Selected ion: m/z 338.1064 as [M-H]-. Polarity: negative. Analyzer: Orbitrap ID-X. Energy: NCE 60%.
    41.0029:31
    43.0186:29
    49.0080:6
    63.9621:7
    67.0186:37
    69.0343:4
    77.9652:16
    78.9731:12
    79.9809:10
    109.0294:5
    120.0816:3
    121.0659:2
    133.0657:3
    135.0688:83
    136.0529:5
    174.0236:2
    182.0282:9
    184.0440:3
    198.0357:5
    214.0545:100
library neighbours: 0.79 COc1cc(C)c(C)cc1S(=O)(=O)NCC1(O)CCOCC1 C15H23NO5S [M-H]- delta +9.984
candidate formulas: C16H21NO5S (-1.1 ppm), C14H15F2N5O3 (-1.8 ppm), C20H13N5O (+4.9 ppm); 32 CHNOPSFCl formulas within 5 ppm
formula: C16H21NO5S
fragments: 214.0545 C9H12NO3S-, 182.0282 C8H8NO2S-, 79.9809 H2NO2S-, 78.9731 HNO2S-, 77.9652 NO2S-, 67.0186 C4H3O-, 43.0186 C2H3O-, 41.0029 C2HO-
smiles: COc1cc(C)c(C)cc1S(=O)(=O)NCCC(O)c1ccco1
